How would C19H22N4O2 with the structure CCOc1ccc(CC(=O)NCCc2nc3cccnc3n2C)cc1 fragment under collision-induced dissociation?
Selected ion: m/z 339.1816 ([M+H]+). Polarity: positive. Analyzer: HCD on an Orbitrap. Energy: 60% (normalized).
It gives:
160.0868, 100 (C9H10N3+);
148.0867, 12 (C8H10N3+);
135.0803, 4 (C9H11O+);
107.0489, 12 (C7H7O+)
